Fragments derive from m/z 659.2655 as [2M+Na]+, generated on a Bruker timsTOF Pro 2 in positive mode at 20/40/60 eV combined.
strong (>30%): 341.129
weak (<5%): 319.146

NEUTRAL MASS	318.1380
FORMULA	C17H19FN2O3
PRECURSOR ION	C34H38F2N4NaO6+
